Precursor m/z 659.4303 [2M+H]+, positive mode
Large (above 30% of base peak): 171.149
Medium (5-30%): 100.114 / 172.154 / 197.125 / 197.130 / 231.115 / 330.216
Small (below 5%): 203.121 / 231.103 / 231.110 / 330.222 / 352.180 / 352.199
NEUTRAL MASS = 329.2103
FORMULA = C19H27N3O2
GROUPS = amide; urea; benzene ring; piperidine
SMILES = C(C)(NC(=O)NC1Cc2ccccc2C1)C(=O)N1CCCCC1C
INSTRUMENT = Bruker timsTOF Pro 2
COLLISION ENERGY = 40 eV
CCS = 252.0
